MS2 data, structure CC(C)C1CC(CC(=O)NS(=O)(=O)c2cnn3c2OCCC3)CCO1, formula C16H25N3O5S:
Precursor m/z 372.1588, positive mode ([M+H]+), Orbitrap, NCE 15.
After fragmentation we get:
strong (>30%): 168.1382 204.0436 169.1222 187.0171
medium (5-30%): 125.0960 107.0854 111.0803
weak (<5%): 109.1011
